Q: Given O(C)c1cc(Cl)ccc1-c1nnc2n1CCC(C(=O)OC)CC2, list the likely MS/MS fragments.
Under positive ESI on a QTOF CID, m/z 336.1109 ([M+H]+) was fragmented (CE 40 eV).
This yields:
Abundant [30-100%]: 261.0671 276.0906 [C14H15ClN3O+] 336.1118 [C16H19ClN3O3+] | Less abundant [5-30%]: 168.0223 222.0439 [C10H9ClN3O+] 234.0441 [C11H9ClN3O+] 235.0514 246.0438 [C12H9ClN3O+] 260.0597 [C13H11ClN3O+] 304.0856 [C15H15ClN3O2+] 320.0811 [C15H15ClN3O3+] 321.0877 [C15H16ClN3O3+]
CCS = 177.9
